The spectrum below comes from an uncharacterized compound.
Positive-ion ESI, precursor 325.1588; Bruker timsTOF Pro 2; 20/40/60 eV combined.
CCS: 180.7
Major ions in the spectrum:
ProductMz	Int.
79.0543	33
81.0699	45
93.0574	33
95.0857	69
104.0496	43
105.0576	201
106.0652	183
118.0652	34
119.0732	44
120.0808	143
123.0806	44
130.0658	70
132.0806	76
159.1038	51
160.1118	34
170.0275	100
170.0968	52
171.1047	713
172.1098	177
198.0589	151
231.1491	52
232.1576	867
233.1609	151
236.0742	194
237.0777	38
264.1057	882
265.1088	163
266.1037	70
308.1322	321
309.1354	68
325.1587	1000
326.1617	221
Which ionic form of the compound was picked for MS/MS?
[M+H]+
Determine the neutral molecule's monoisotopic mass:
324.1508
Which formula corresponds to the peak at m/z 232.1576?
C14H20N2O+
Which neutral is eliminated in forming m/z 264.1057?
C2H7NO
Candidate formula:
C16H24N2O3S
Which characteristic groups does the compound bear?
amide; aniline nitrogen; benzene ring; piperidine
Candidate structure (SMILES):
CCS(=O)(=O)c1ccc(N2CCCC(CCC(N)=O)C2)cc1
